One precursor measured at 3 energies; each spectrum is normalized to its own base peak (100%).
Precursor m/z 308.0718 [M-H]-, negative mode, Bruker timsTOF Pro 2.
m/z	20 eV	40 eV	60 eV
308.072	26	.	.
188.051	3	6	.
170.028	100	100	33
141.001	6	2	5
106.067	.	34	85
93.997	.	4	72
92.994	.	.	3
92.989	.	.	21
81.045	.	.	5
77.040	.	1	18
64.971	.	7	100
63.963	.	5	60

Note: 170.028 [C7H8NO2S-] is the top peak at low CE, replaced by 64.971 [HO2S-] once the energy is high.
FRAGMENTS	170.028 C7H8NO2S-, 93.997 CH4NO2S-, 92.989 CH3NO2S-, 77.040 C6H5-, 64.971 HO2S-, 63.963 O2S-
FORMULA	C13H15N3O4S
NAME	3-{methyl[(1-methyl-1H-pyrazol-4-yl)methyl]sulfamoyl}benzoic acid
SMILES	CN(Cc1cnn(C)c1)S(=O)(=O)c1cccc(C(=O)O)c1
